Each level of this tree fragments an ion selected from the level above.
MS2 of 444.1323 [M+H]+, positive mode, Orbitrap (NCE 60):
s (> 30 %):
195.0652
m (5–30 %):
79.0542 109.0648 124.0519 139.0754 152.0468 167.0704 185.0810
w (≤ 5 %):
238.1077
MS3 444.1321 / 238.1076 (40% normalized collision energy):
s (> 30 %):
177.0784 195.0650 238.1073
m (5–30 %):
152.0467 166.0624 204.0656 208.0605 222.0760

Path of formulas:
C22H23ClN3O5+, minus C10H7ClN2O gives C12H16NO4+
Formula	C22H22ClN3O5
Smiles	COc1cc(C(=O)NCCn2nc(-c3ccc(Cl)cc3)ccc2=O)cc(OC)c1OC
